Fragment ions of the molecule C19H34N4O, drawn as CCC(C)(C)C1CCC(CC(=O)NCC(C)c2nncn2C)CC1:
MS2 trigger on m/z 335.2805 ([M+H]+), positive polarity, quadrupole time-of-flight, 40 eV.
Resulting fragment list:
strong (>30%): 141.114 [C6H13N4+]
medium (5-30%): 112.087 [C5H10N3+] 124.087 [C6H10N3+]
weak (<5%): 111.079 [C7H11O+]
Ion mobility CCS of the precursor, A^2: 195.1
